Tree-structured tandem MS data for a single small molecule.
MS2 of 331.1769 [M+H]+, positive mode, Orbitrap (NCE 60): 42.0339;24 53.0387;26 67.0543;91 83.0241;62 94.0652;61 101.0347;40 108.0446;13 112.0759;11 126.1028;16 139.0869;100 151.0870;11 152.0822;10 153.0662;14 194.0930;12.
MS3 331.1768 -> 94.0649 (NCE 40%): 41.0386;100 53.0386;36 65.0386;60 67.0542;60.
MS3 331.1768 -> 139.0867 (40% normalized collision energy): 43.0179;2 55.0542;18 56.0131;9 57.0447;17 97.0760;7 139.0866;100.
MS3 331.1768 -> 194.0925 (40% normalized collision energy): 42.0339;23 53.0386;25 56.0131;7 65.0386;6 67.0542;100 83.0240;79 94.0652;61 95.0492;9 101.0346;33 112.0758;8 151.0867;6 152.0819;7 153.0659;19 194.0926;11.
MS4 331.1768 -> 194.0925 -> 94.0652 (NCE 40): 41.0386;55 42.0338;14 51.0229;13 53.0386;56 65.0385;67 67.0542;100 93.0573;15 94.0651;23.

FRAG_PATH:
C17H23N4O3+ -(C11H15N3O3)-> C6H8N+
C17H23N4O3+ -(C10H12N2O2)-> C7H11N2O+
C17H23N4O3+ -(C8H11NO)-> C9H12N3O2+ -(C3H4N2O2)-> C6H8N+
Give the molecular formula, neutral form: C17H22N4O3. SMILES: CCOc1ccc(NC(=O)N2CCCC(c3nnc(C)o3)C2)cc1.
